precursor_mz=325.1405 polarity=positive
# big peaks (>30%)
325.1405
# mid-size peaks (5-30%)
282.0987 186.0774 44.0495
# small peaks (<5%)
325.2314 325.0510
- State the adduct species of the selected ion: [M+H]+
- Which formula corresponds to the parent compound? C16H16N6O2
- Structure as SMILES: c1cnn(-c2cc(-c3noc(C45CNCC4COC5)n3)ccn2)c1
- Instrument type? Orbitrap ID-X
- CE: NCE 20
